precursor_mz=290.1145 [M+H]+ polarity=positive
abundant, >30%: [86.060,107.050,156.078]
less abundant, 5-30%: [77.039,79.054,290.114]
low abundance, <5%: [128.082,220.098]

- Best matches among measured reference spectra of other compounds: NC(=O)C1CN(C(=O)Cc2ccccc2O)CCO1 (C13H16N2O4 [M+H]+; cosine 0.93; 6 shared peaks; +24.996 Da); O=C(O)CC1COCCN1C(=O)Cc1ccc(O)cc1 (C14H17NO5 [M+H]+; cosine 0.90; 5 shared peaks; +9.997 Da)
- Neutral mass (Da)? 289.1063
- Possible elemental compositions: C11H16FN3O5 (-0.6 ppm), C15H11N7 (-1.3 ppm), C14H15N3O4 (+3.3 ppm), C15H16FN3S (+8.0 ppm); 31 CHNOPSFCl formulas within 10 ppm
- Formula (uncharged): C14H15N3O4
- Product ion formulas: 220.098 C12H14NO3+, 156.078 C6H10N3O2+, 107.050 C7H7O+, 86.060 C4H8NO+, 79.054 C6H7+, 77.039 C6H5+
- List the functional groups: amide; phenol; benzene ring; morpholine
- What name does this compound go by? 2-(3-hydroxyphenyl)-1-[3-(1,2,4-oxadiazol-3-yl)morpholin-4-yl]ethan-1-one
- Output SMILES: N1(C(=O)Cc2cccc(O)c2)CCOCC1c1ncon1
- Instrument: Bruker timsTOF Pro 2
- Energy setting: 20/40/60 eV combined
- Collision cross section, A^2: 164.9
